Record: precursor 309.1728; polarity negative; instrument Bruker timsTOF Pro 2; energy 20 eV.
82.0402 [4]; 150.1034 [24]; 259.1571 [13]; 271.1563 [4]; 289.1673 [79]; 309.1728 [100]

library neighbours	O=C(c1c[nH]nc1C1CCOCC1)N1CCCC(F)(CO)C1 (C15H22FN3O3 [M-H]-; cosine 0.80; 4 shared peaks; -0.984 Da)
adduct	[M-H]-
formula	C15H23FN4O2
neutral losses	FH (hydrogen fluoride) to 289.1673
groups	amide, alcohol, tertiary amine, pyrrolidine, pyrazole
smiles	O=C(CN1CC(F)CC1CO)Nc1ccnn1C1CCCC1
